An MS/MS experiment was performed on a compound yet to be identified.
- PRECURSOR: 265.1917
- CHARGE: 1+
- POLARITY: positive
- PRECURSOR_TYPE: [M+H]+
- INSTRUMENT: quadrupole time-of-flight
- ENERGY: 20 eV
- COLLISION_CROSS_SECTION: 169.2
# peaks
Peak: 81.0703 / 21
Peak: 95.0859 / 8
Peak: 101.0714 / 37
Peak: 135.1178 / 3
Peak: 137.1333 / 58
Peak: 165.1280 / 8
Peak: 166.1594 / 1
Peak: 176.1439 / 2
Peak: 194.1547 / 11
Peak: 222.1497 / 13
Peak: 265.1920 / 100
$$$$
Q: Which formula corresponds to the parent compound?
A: C15H24N2O2
Q: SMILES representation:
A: CN1CN(C(=O)C2CCC3CCCCC3C2)CC1=O
Q: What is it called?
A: 1-(decahydronaphthalene-2-carbonyl)-3-methylimidazolidin-4-one
